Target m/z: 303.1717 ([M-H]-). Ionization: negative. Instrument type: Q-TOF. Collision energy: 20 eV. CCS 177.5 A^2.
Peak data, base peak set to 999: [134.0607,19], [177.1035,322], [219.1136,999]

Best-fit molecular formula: C17H24N2O3. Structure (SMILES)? Cc1cccc(C(=O)NCCNC(=O)CC2(O)CCCC2)c1.
